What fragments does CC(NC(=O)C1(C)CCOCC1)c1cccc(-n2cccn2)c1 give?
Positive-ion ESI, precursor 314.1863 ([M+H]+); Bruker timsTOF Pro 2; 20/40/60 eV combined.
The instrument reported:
# Ion m/z	Relative	annotation
77.0387	5	C6H5+
81.0701	3	C6H9+
99.0808	10	C6H11O+
103.0545	7	C8H7+
115.0545	3
117.0704	5
127.0547	4
129.0584	3	C9H7N+
130.0656	7	C9H8N+
143.0722	5	C10H9N+
144.0813	11	C10H10N+
154.0661	3	C11H8N+
155.0622	2	C10H7N2+
156.0686	8	C10H8N2+
171.0926	100	C11H11N2+
314.1867	12	C18H24N3O2+
CCS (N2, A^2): 169.8
